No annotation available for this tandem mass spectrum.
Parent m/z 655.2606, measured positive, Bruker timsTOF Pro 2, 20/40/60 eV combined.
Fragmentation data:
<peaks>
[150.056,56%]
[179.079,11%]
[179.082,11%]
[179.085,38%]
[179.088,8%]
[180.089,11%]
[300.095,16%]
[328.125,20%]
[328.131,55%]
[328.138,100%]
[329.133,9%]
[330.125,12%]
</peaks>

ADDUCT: [2M+H]+
NEUTRAL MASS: 327.1253
FRAGMENTS: 179.085 C6H15N2O2S+, 179.082 C9H11N2O2+, 150.056 C8H8NO2+
FORMULA: C14H21N3O4S
GROUPS: amide; sulfonamide; pyridine
SMILES: CCOc1ncccc1C(=O)N1CCCN(S(C)(=O)=O)CC1
